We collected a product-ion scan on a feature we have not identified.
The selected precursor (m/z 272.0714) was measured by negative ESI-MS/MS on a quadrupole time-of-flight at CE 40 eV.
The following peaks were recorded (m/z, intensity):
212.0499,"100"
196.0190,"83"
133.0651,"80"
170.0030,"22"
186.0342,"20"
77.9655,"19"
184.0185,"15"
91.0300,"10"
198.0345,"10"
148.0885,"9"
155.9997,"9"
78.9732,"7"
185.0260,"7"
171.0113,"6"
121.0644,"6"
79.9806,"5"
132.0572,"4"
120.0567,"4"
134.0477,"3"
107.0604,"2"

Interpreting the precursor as [M-H]- gives M = 272.0714 + 1.0073, i.e. 273.0787 Da.
Within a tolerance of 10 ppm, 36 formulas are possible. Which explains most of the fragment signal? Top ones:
C8H9F2N7O2 +0.4 ppm, 91%
C10H15N3O4S +1.3 ppm, 100%
C11H8FN7O +4.5 ppm, 91%
C11H16NO5P +7.6 ppm, 90%
C8H12FN7OS -7.8 ppm, 93%
The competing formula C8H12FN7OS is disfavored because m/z 77.9655, explained by C10H15N3O4S as NO2S-, is not a subformula ion of it.
In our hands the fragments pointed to C10H15N3O4S: +1.3 ppm, RDBE 5.
Fragment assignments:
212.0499 C8H10N3O2S-, loss of C2H4O2
198.0345 C7H8N3O2S-, loss of C3H6O2 (methyl acetate or propionic acid)
196.0190 C7H6N3O2S-, loss of C3H8O2
186.0342 C6H8N3O2S-, loss of C4H6O2
184.0185 C6H6N3O2S-, loss of C4H8O2
170.0030 C5H4N3O2S-, loss of C5H10O2
155.9997 C5H4N2O2S-, loss of C5H10NO2
78.9732 HNO2S-, loss of C10H13N2O2
77.9655 NO2S-, loss of C10H14N2O2
Taken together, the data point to S(N)(=O)(=O)c1ccc(N(C)C2COCC2O)nc1 (C10H15N3O4S).
